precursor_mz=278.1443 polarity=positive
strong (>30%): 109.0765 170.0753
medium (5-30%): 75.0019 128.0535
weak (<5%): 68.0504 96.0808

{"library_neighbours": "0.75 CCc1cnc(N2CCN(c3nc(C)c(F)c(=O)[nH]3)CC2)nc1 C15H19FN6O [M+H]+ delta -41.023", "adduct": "[M+H]+", "formula": "C13H19N5S", "smiles": "Cc1nc(CNc2nc(C3CCCC3)ns2)[nH]c1C", "instrument": "Bruker timsTOF Pro 2", "collision_energy": "40 eV"}
